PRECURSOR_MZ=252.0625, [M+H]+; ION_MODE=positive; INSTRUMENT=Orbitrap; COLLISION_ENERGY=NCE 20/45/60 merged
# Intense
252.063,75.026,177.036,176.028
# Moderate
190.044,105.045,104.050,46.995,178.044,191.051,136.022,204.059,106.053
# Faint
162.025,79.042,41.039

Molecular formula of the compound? C11H13N3S2. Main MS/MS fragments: 190.044 C9H8N3S+, 177.036 C8H7N3S+, 176.028 C8H6N3S+, 75.026 C3H7S+, 46.995 CH3S+. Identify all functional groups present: thioether; pyridine; thiazole. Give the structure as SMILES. c1cncc(-c2csc(NCCSC)n2)c1.
